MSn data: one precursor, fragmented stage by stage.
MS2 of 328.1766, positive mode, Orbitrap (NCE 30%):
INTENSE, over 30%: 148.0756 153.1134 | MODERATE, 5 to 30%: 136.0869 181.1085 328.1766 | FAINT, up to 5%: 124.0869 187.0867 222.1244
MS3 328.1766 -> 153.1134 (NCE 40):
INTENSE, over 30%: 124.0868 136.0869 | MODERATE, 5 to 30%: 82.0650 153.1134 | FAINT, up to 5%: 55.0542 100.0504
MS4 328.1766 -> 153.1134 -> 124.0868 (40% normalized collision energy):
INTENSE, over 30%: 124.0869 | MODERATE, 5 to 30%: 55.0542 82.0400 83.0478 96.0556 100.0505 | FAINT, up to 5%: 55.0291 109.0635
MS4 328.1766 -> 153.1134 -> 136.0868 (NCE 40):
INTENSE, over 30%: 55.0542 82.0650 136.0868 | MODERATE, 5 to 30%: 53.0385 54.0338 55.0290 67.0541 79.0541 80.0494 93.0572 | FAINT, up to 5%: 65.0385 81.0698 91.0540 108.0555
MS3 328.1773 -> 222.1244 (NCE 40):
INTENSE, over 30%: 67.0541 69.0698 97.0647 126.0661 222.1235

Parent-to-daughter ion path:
C17H22N5O2+ -(C10H9NO2)-> C7H13N4+ -(CH3N)-> C6H10N3+
C17H22N5O2+ -(C10H9NO2)-> C7H13N4+ -(H3N)-> C7H10N3+
ADDUCT	[M+H]+
FORMULA	C17H21N5O2
NAME	N-({5H,6H,7H,8H-[1,2,4]triazolo[4,3-a]pyridin-3-yl}methyl)-2,3,4,5-tetrahydro-1,4-benzoxazepine-5-carboxamide
SMILES	O=C(NCc1nnc2n1CCCC2)C1NCCOc2ccccc21
